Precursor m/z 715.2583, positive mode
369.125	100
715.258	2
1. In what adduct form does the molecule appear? [2M+Na]+
2. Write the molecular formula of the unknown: C18H22N2O3S
3. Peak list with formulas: 369.125 C18H22N2NaO3S+
4. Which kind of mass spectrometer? Bruker timsTOF Pro 2
5. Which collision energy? 20 eV
6. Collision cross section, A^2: 285.6
